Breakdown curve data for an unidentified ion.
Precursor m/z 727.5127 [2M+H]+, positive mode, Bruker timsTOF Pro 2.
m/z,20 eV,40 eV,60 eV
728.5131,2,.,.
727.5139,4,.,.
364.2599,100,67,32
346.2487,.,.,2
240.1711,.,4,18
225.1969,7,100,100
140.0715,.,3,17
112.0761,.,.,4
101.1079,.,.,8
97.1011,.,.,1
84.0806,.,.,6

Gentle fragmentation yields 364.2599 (C20H34N3O3+) as the main ion, while stronger fragmentation makes 225.1969 (C13H25N2O+) the main ion.
Fragments: 364.2599 C20H34N3O3+, 240.1711 C12H22N3O2+, 225.1969 C13H25N2O+, 140.0715 C7H10NO2+
Formula: C20H33N3O3
Smiles: CC1CN(C(=O)C2CCNC(=O)CC2)CC1NC(=O)CC1CCCCC1
